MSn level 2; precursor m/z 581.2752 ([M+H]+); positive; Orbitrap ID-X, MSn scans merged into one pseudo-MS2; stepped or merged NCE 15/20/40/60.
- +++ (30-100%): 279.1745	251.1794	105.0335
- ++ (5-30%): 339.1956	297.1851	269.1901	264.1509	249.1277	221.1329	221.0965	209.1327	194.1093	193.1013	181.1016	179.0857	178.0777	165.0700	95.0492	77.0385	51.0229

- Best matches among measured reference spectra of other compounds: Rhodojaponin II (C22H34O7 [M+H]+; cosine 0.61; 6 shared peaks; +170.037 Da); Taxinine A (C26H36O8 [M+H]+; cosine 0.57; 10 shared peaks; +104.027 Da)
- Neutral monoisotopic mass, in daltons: 580.2672
- Formula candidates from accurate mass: C33H40O9 (+1.2 ppm), C23H47ClFN2O9P (-2.2 ppm), C25H45Cl2F3N2O5 (+3.7 ppm), C27H49O7PS2 (+3.8 ppm), C36H38FN2O2P (+4.2 ppm); 234 CHNOPSFCl formulas within 5 ppm
- Formula: C33H40O9
- What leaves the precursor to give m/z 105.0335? C26H36O8
- Degree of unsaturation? 14
- Inferred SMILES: CC(=O)OCC1=CCC2C(C=C(C)C(=O)C3(OC(C)=O)CC(C)C(OC(=O)c4ccccc4)C3C1OC(C)=O)C2(C)C
- Putative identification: Euphorbia factor L7b
- Source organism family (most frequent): Euphorbiaceae
